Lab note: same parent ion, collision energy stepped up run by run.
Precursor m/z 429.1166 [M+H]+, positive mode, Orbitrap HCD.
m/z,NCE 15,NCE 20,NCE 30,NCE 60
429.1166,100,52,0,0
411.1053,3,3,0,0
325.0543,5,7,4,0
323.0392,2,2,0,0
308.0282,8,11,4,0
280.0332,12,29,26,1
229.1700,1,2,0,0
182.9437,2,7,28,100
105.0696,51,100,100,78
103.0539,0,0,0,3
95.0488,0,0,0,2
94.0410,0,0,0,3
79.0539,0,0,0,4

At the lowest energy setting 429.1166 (C22H26BrN2O2+) is the base peak; at the highest, 182.9437 (C7H4BrO+) is.
FORMULA	C22H25BrN2O2
SMILES	Cc1ccccc1CNC(=O)C1(C)CCCN(C(=O)c2ccccc2Br)C1
